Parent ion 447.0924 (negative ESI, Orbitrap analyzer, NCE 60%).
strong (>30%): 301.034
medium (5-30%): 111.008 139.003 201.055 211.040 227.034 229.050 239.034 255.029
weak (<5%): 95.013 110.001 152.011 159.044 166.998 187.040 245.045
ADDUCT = [M-H]-
NEUTRAL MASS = 448.1006
CANDIDATE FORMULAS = C13H21F5O11 (-1.6 ppm), C21H20O11 (-2.0 ppm), C16H24Cl2F2N2O6 (+3.9 ppm), C14H26Cl2F4N2O3S (+4.3 ppm), C11H23F3N2O11S (+4.9 ppm); 177 CHNOPSFCl formulas within 5 ppm
FORMULA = C21H20O11
PRECURSOR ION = C21H19O11-
CLASS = Flavonoid glycosides
NP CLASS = Shikimates and Phenylpropanoids / Flavonoids / Flavonols
GROUPS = phenol; alcohol; glycoside; benzene ring
NAME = Rhodionin
SMILES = CC1OC(Oc2cc(O)c3c(=O)c(O)c(-c4ccc(O)cc4)oc3c2O)C(O)C(O)C1O
